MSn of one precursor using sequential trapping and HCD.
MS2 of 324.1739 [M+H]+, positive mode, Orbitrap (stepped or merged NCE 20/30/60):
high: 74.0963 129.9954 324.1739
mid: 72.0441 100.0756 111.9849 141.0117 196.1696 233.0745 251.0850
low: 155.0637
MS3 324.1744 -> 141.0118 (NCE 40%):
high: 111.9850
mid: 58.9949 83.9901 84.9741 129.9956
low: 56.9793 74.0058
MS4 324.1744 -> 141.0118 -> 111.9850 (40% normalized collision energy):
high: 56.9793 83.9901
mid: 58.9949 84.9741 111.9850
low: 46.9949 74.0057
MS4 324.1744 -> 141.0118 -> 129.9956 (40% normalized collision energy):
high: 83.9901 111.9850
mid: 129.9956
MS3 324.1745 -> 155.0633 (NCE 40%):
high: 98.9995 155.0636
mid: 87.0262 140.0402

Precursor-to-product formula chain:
C16H26N3O2S+ -(C11H21NO)-> C5H5N2OS+ -(CH3N)-> C4H2NOS+
C16H26N3O2S+ -(C9H15NO2)-> C7H11N2S+
1. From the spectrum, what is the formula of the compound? C16H25N3O2S
2. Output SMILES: CCN(CC)C(=O)CCC1CCN(C(=O)c2ccsn2)CC1
